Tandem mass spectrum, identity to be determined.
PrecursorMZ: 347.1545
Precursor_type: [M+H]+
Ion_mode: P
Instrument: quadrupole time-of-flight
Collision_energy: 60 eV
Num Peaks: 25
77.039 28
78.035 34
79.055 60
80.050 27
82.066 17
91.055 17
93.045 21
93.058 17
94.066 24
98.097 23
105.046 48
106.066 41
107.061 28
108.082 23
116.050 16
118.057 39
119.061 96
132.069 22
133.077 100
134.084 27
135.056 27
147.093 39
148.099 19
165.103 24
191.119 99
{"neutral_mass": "346.1463", "precursor_ion": "C17H23N4O2S+", "fragments": "191.119 C11H15N2O+, 147.093 C9H11N2+, 133.077 C8H9N2+, 119.061 C7H7N2+, 107.061 C6H7N2+, 105.046 C6H5N2+, 79.055 C6H7+, 78.035 C5H4N+", "formula": "C17H22N4O2S", "rdbe": "9", "groups": "amide, aniline nitrogen, pyridine, morpholine, thiazole", "smiles": "c1cnc(C(=O)N(C)c2nc(C)cs2)cc1N1CC(C)OC(C)C1"}
